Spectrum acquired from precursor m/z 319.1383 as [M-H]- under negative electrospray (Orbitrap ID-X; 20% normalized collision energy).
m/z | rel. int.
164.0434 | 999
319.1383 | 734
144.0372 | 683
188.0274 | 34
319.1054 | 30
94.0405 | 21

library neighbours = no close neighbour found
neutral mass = 320.1460
formula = C13H19F3N4O2
fragments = 164.0434 C5H5F3N3-; 144.0372 C5H4F2N3-
smiles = CC1(C)CC(NC(=O)Nc2cnn(CC(F)(F)F)c2)CCO1
